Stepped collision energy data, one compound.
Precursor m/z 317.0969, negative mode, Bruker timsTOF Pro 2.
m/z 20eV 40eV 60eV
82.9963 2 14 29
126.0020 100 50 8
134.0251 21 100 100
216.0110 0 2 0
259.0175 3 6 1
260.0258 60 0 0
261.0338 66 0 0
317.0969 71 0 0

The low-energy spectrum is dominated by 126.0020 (C5H4NOS-), the high-energy spectrum by 134.0251 (C7H4NO2-).
Question: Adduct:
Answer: [M-H]-
Question: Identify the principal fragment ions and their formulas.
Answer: 261.0338 C12H9N2O3S-, 260.0258 C12H8N2O3S-, 134.0251 C7H4NO2-, 126.0020 C5H4NOS-, 82.9963 C4H3S-
Question: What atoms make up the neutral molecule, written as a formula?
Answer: C16H18N2O3S
Question: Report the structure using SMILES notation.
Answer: CC(C)(C)Oc1ccccc1NC(=O)c1cc(C(N)=O)cs1
